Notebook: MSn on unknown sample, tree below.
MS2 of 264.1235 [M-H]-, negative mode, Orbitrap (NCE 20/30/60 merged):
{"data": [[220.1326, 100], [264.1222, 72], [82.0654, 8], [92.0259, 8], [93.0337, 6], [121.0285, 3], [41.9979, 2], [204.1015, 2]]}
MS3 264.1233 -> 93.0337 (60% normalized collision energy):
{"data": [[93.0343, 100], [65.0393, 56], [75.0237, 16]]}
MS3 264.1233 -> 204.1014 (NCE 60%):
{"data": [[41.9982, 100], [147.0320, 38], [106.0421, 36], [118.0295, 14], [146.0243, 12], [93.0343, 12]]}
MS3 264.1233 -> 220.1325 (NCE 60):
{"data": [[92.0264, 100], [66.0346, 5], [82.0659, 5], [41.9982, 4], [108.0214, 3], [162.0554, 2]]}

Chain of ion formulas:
C14H18NO4- -(C8H13NO3)-> C6H5O-
C14H18NO4- -(C2H4O2)-> C12H14NO2-
Which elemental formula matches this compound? C14H19NO4
Compound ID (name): N-(3-methoxybenzoyl)leucine
Assigned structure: COc1cccc(C(=O)NC(CC(C)C)C(=O)O)c1
